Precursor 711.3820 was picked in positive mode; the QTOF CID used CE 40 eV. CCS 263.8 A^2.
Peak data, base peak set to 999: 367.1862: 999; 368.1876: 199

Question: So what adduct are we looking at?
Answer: [2M+Na]+
Question: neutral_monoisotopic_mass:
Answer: 344.1961
Question: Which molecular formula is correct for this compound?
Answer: C17H24N6O2
Question: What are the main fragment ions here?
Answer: 367.1862 C17H24N6NaO2+
